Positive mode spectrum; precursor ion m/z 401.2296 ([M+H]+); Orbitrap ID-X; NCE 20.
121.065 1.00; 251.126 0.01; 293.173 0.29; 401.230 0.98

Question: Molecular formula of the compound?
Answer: C20H28N6O3
Question: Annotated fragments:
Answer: 293.173 C13H21N6O2+, 121.065 C8H9O+
Question: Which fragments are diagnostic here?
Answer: 121.065 = methoxybenzyl
Question: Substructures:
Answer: alcohol, methoxy, benzene ring, imidazole, pyrimidine
Question: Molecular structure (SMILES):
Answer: COc1ccc(CNc2nc(N(CCO)CCO)nc3c2ncn3C(C)C)cc1
